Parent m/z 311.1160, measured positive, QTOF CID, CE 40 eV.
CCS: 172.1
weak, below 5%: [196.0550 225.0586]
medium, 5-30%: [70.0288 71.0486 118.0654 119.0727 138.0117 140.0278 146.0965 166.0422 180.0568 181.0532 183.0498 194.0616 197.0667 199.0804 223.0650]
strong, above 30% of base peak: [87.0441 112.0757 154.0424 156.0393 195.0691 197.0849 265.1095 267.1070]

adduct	[M+H]+
neutral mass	310.1084
precursor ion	C15H20ClN2O3+
fragments	265.1095 C14H18ClN2O+; 197.0849 C10H14ClN2+; 195.0691 C10H12ClN2+; 154.0424 C8H9ClN+; 87.0441 C4H7O2+
neutral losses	CH2O2 (formic acid (or H2O + CO)) to 265.1095
formula	C15H19ClN2O3
rdbe	7
smiles	O=C(O)CCCC(=O)N1CCN(c2ccccc2Cl)CC1
name	5-[4-(2-chlorophenyl)piperazin-1-yl]-5-oxopentanoic acid
